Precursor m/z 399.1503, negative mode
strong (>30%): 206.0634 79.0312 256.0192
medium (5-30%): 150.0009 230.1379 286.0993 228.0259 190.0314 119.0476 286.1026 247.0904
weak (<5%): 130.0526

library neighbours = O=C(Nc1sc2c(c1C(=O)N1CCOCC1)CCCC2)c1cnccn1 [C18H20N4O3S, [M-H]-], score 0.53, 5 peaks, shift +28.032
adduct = [M-H]-
formula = C20H24N4O3S
fragments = 286.1026 C15H16N3OS-, 256.0192 C12H6N3O2S-, 247.0904 C13H15N2OS-, 228.0259 C11H6N3OS-, 206.0634 C11H12NOS-, 79.0312 C4H3N2-
smiles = CC1(C)CCc2c(sc(NC(=O)c3cnccn3)c2C(=O)N2CCOCC2)C1
instrument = Bruker timsTOF Pro 2
collision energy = 60 eV
ccs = 198.0
